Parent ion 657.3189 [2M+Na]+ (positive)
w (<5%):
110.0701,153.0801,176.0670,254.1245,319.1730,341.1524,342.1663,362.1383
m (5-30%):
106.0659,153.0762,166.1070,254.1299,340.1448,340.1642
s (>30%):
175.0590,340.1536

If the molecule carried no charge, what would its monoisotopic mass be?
317.1652
What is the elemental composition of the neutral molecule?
C16H20FN5O
What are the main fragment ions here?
175.0590 C6H8N4NaO+; 153.0762 C6H9N4O+
Degree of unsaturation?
9
Any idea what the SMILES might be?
CC(NC(=O)N1CCC(c2cccc(F)c2)C1)c1nncn1C
Give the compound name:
3-(3-fluorophenyl)-N-[1-(4-methyl-4H-1,2,4-triazol-3-yl)ethyl]pyrrolidine-1-carboxamide
Instrument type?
Bruker timsTOF Pro 2
Collision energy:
60 eV
CCS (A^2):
251.3
